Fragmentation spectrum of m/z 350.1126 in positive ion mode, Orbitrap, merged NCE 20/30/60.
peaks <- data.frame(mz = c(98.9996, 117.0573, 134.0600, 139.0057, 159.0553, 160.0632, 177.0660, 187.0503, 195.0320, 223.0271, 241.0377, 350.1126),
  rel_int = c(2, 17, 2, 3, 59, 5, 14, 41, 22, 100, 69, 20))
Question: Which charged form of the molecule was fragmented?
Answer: [M+H]+
Question: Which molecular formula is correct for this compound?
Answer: C14H16ClN7O2
Question: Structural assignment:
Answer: CN(C)c1n[nH]c(NC(=O)c2ccc(Cl)c(N3CCNC3=O)c2)n1
